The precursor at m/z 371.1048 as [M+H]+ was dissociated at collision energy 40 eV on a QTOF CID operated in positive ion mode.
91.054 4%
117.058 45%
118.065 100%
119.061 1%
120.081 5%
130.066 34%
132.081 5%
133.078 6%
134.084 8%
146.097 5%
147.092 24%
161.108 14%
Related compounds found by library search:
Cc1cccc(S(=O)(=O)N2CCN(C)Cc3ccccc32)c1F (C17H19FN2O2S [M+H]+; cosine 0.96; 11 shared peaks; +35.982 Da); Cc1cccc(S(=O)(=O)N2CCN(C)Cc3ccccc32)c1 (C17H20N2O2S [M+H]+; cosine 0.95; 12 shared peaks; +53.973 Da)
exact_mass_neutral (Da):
370.0963
Formula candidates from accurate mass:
C13H23ClN2O6S (+2.7 ppm), C17H17F3N2O2S (+3.4 ppm), C12H24ClN4O3PS (-5.4 ppm), C8H16F5N6O3P (+9.1 ppm); 143 CHNOPSFCl formulas within 10 ppm
Formula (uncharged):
C17H17F3N2O2S
For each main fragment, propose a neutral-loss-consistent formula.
161.108 C10H13N2+; 132.081 C9H10N+; 130.066 C9H8N+; 120.081 C8H10N+; 118.065 C8H8N+; 117.058 C8H7N+; 91.054 C7H7+
Key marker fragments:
91.054 = benzyl/tropylium
Structure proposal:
C(F)(F)(F)c1ccccc1S(=O)(=O)N1CCN(C)Cc2ccccc21
